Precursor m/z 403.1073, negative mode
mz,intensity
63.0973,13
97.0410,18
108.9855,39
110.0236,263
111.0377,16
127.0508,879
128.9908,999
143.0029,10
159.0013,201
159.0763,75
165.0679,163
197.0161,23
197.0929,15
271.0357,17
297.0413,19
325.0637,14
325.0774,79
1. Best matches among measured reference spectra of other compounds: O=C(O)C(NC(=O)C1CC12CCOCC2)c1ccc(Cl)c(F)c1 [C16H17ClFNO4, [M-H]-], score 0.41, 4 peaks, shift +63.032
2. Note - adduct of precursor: [M+HCOO]-
3. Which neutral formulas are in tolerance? C12H19ClN8OS (0.0 ppm), C16H20ClFN2O4 (-1.3 ppm), C17H21ClF2N2S (+2.5 ppm), C16H20ClF5O (-8.9 ppm); 105 CHNOPSFCl formulas within 10 ppm
4. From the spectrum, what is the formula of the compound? C16H20ClFN2O4
5. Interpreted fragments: 325.0774 C15H15ClFN2O3-, 159.0763 C6H11N2O3-, 159.0013 C10H4Cl-, 128.9908 C6H3ClF-, 127.0508 C5H7N2O2-, 110.0236 C5H4NO2-, 108.9855 C6H2Cl-
6. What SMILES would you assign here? c1c(C2OCCC2NC(C)C(=O)NCC(=O)OC)ccc(Cl)c1F
7. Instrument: Bruker timsTOF Pro 2
8. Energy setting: 40 eV
9. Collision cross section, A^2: 187.1
